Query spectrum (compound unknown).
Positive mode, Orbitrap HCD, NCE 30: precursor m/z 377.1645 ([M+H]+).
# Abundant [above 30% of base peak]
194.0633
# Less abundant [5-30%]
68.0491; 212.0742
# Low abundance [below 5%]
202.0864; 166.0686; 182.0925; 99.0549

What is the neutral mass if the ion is [M+H]+? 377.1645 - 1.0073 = 376.1572 Da.
Accurate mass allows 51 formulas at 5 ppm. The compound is C18H24N4O3S (+0.8 ppm, 9 rings plus double bonds).
Fragment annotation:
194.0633 C10H12NOS+, loss of C8H13N3O2
68.0491 C4H6N+, loss of C14H19N3O3S
Matched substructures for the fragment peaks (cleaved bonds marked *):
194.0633 *C(=O)c1sc(C2CCCC2)nc1C
Record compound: (3R,5R)-1-(2-cyclopentyl-4-methyl-1,3-thiazole-5-carbonyl)-5-(5-ethyl-1,3,4-oxadiazol-2-yl)pyrrolidin-3-ol [C18H24N4O3S] CCc1nnc(C2CC(O)CN2C(=O)c2sc(C3CCCC3)nc2C)o1
